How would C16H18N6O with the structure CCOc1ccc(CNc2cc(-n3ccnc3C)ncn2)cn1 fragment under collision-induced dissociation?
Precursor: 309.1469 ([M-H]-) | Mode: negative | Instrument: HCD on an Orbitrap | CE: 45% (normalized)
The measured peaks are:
s, over 30%: [81.0452 [C4H5N2-] / 159.0668 [C8H7N4-] / 174.0776 [C8H8N5-] / 279.0989 [C14H11N6O-] / 281.1146 [C14H13N6O-] / 309.1460 [C16H17N6O-]]
m, 5 to 30%: [65.0139 [C3HN2-] / 92.0248 [C4H2N3-] / 94.0292 [C5H4NO-] / 121.0401 [C6H5N2O-] / 158.0464 [C7H4N5-] / 172.0500 / 172.0624 [C8H6N5-] / 251.1042 [C13H11N6-]]
w, up to 5%: [145.0399 / 199.0619 [C10H7N4O-]]
